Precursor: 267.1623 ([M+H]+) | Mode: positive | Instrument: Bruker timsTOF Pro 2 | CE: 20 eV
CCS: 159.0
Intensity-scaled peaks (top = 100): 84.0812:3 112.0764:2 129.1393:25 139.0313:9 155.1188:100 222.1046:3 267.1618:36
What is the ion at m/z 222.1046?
C11H13FN3O+
Determine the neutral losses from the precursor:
C2H7N (dimethylamine or ethylamine) to 222.1046
Which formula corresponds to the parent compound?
C13H19FN4O
What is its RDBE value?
6
Identify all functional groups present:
tertiary amine; urea; pyridine; pyrrolidine; aryl fluoride
Translate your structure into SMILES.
CN(C)CC1CCN(C(=O)Nc2ccncc2F)C1
Library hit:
3-[(dimethylamino)methyl]-N-(3-fluoropyridin-4-yl)pyrrolidine-1-carboxamide
